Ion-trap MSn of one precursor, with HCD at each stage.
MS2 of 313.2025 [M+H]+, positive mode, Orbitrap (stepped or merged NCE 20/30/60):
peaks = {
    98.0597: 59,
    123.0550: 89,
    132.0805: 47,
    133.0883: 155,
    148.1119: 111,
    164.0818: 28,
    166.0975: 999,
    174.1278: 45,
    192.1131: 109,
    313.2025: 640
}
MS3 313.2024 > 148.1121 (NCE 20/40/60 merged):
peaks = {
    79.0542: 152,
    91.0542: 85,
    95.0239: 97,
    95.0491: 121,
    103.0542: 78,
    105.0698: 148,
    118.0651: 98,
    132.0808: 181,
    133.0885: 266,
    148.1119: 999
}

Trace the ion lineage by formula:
C18H25N4O+ -(C8H11N3O)-> C10H14N+
Composition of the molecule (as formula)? C18H24N4O. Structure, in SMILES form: Cc1ccc(C)c(N2CCN(c3nc(=O)c(C)c(C)[nH]3)CC2)c1.
